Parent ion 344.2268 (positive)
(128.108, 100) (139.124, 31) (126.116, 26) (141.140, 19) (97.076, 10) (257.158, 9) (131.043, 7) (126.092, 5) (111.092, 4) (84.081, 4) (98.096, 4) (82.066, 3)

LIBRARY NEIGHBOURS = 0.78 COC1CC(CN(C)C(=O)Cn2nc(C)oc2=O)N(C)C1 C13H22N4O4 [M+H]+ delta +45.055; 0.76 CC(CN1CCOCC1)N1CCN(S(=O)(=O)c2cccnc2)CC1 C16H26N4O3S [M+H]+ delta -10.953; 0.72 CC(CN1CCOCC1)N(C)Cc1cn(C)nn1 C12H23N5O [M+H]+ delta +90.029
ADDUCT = [M+H]+
FORMULA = C16H27F2N5O
FRAGMENTS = 257.158 C12H19F2N4+; 141.140 C8H17N2+; 139.124 C8H15N2+; 131.043 C5H5F2N2+; 128.108 C7H14NO+; 126.116 C7H14N2+; 126.092 C7H12NO+; 97.076 C5H9N2+
SMILES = CC(CN1CCOCC1)N1CCN(Cc2nccn2C(F)F)CC1
INSTRUMENT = Bruker timsTOF Pro 2
COLLISION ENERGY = 40 eV
CCS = 178.1
